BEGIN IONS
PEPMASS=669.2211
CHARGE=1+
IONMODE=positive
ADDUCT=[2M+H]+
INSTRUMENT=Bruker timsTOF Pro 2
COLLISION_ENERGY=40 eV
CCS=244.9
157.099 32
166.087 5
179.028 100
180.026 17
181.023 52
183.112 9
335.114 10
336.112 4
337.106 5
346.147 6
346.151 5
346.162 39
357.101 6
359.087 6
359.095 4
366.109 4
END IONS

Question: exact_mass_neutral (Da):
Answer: 334.1084
Question: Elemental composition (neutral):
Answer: C17H19ClN2O3
Question: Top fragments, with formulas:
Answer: 183.112 C9H15N2O2+; 179.028 C10H8ClO+; 166.087 C9H12NO2+; 157.099 C7H13N2O2+
Question: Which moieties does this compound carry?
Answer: amide, lactam, benzene ring, furan, aryl chloride
Question: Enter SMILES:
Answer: CCN1CC(C(=O)NC(C)c2cc3cc(Cl)ccc3o2)CC1=O
